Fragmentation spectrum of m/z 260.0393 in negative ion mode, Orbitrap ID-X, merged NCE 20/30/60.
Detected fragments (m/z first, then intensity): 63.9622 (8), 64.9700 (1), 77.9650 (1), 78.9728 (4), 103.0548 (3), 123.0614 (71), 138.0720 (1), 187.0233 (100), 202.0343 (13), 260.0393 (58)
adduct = [M-H]-
formula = C10H12FNO4S
fragments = 202.0343 C8H9FNO2S-, 187.0233 C8H8FO2S-, 123.0614 C8H8F-, 103.0548 C8H7-, 78.9728 HNO2S-, 63.9622 O2S-
smiles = Cc1cc(F)cc(C)c1S(=O)(=O)NCC(=O)O
